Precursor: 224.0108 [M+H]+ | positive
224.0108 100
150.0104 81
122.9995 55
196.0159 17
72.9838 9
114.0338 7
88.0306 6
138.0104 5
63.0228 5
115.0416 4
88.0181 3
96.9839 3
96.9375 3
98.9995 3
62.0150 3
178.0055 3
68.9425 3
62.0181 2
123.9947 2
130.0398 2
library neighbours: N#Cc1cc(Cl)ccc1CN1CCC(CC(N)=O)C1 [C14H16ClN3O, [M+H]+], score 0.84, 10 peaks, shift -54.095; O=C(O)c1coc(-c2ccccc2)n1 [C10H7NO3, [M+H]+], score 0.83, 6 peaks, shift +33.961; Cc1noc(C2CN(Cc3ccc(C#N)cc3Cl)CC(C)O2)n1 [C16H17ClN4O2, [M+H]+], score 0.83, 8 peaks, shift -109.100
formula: C10H6ClNO3
neutral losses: CO (carbon monoxide) to 196.0159
smiles: O=C(O)c1coc(-c2ccccc2Cl)n1
instrument: Orbitrap ID-X, MSn scans merged into one pseudo-MS2
collision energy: merged NCE 15/20/40/45/60
